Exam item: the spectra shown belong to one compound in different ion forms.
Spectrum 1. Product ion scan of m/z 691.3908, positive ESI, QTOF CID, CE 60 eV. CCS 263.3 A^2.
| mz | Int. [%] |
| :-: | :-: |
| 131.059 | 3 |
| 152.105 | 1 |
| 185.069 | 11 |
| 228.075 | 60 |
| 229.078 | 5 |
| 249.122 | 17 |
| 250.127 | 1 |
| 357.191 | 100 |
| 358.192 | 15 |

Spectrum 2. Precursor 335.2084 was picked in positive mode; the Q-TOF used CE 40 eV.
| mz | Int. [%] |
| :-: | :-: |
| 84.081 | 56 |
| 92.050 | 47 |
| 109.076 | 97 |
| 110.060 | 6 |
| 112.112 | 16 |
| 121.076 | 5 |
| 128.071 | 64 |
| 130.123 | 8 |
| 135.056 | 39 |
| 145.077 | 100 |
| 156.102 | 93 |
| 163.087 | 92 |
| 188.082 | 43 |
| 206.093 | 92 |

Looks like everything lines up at 334.2008 from 691.3908 as [2M+Na]+, 334.2011 from 335.2084 as [M+H]+ neutral.
formula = C17H26N4O3
fragments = from the [2M+Na]+ precursor, 357.191 C17H26N4NaO3+; 249.122 C11H18N2NaO3+; 228.075 C10H11N3NaO2+; 185.069 C9H10N2NaO+
smiles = CCOC1CCN(C(=O)NCCC(=O)Nc2ccc(C)cn2)CC1
name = 3-[(4-ethoxypiperidine-1-carbonyl)amino]-N-(5-methylpyridin-2-yl)propanamide
